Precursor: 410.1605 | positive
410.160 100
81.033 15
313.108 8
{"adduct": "[M+H]+", "neutral_mass": "409.1539", "candidate_formulas": "C24H19N5O2 (-1.6 ppm), C18H24ClF4N3O (-2.9 ppm), C14H30Cl2FN3O5 (-3.5 ppm), C13H29F2N3O5S2 (+3.8 ppm), C16H32Cl2F2NO2P (+4.0 ppm); 70 CHNOPSFCl formulas within 5 ppm", "formula": "C24H19N5O2", "name": "N-[(FURAN-2-YL)METHYL]-3-({2-PHENYLIMIDAZO[1,2-A]PYRAZIN-3-YL}AMINO)BENZAMIDE", "smiles": "O=C(NCc1ccco1)c1cccc(Nc2c(-c3ccccc3)nc3cnccn23)c1", "instrument": "Orbitrap ID-X", "collision_energy": "NCE 20%"}
